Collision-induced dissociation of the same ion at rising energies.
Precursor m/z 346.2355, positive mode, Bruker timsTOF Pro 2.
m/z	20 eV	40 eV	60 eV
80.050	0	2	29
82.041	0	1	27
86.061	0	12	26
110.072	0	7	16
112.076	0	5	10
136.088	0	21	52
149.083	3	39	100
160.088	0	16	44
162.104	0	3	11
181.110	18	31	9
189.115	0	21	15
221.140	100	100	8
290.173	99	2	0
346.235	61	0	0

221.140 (C11H17N4O+) rules the low-energy spectrum, and 149.083 (C7H9N4+) rules the high-energy one.
What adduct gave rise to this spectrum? [M+H]+. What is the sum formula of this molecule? C17H27N7O. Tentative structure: COC1CC(c2nc(C3CC3)n[nH]2)N(Cc2ncnn2C(C)(C)C)C1.
